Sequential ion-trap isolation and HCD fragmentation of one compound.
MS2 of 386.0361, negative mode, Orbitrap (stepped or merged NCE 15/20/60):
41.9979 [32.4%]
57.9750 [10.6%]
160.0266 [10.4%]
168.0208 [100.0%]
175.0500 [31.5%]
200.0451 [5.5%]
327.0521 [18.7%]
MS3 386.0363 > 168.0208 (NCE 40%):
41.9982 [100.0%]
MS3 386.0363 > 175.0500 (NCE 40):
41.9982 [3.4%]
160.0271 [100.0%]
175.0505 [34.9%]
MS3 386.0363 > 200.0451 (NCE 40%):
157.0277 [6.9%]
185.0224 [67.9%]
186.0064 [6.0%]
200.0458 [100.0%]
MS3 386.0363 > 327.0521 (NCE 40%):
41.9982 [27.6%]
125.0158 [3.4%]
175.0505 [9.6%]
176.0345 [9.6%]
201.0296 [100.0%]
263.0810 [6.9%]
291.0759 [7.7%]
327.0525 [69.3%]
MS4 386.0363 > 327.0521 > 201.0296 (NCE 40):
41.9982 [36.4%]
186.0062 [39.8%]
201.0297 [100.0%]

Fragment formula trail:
C18H13ClN3O3S- -(C9H6ClNOS)-> C9H7N2O2-
C18H13ClN3O3S- -(CHNS)-> C17H12ClN2O3-
1. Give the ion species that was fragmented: [M-H]-
2. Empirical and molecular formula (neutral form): C18H14ClN3O3S
3. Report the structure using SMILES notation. Cc1ccc(C(=O)NC(=S)Nc2ccc3c(c2)C(=O)N(C)C3=O)cc1Cl
4. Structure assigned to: N-(3-chloro-4-methylbenzoyl)-N'-(2-methyl-1,3-dioxo-2,3-dihydro-1H-isoindol-5-yl)thiourea
